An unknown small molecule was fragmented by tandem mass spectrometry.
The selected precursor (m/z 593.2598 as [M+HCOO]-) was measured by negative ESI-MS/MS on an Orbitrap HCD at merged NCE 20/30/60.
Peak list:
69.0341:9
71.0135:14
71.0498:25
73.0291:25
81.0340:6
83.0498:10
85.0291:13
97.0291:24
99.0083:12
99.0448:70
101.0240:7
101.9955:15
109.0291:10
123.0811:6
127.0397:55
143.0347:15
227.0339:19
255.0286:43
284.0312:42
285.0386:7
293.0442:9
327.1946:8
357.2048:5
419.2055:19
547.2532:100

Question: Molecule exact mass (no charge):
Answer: 548.2621
Question: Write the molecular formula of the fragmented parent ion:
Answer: C30H41O12-
Question: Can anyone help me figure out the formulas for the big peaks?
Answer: 547.2532 C29H39O10-; 419.2055 C23H31O7-; 127.0397 C6H7O3-; 101.9955 C3H2O4-; 99.0448 C5H7O2-; 97.0291 C5H5O2-; 73.0291 C3H5O2-; 71.0498 C4H7O-
Question: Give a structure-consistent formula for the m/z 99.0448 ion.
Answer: C5H7O2-
Question: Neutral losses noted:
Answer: CH2O2 (formic acid from the adduct) to 547.2532
Question: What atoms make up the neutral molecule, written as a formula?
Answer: C29H40O10
Question: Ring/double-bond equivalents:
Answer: 10
Question: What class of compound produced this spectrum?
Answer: Steroids and steroid derivatives / Steroid lactones
Question: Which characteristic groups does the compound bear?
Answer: lactone, aldehyde, alcohol, steroid-type tetracycle
Question: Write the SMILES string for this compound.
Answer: CC1CC(O)C2(O)OC3CC4(C=O)C(CCC5C4CCC4(C)C(O)(C6=CC(=O)OC6)CCC54O)CC3OC2O1
